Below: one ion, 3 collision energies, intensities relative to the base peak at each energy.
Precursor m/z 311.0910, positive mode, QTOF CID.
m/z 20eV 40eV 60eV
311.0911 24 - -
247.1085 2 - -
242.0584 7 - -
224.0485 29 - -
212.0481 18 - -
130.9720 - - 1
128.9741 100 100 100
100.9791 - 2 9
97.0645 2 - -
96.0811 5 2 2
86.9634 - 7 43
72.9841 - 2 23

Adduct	[M+H]+
Fragments	224.0485 C11H11ClNO2+, 212.0481 C10H11ClNO2+, 128.9741 C5H2ClO2+, 72.9841 C3H2Cl+
Formula	C13H15ClN4O3
Smiles	O=C(c1ccoc1Cl)N1CCCC(O)(Cn2ccnn2)C1
